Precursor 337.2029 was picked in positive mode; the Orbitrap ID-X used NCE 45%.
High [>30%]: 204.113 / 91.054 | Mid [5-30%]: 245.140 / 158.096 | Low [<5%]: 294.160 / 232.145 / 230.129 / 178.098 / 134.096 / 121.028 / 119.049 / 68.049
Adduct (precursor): [M+H]+
Which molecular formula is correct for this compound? C20H24N4O
What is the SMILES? CC1CC(=O)c2cnc(N3CCN(Cc4ccccc4)CC3)nc2C1
